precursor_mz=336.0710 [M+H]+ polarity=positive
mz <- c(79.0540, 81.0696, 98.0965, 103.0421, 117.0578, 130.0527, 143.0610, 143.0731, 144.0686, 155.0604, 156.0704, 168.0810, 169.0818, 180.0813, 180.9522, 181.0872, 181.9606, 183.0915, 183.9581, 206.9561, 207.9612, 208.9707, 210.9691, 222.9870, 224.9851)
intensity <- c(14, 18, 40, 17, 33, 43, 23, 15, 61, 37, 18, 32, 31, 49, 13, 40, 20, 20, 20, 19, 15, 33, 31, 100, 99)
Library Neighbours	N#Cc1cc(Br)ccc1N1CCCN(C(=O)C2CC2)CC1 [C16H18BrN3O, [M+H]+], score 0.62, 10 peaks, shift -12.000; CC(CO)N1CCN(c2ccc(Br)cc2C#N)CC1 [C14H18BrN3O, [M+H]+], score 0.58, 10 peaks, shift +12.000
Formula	C15H18BrN3O
Fragments	222.9870 C9H8BrN2+, 181.0872 C13H11N+, 180.0813 C13H10N+, 144.0686 C9H8N2+, 130.0527 C8H6N2+
Smiles	c1(Br)ccc(N2CCCC(CNC(C)=O)C2)c(C#N)c1
Instrument	Bruker timsTOF Pro 2
Collision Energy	60 eV
Ccs	167.2
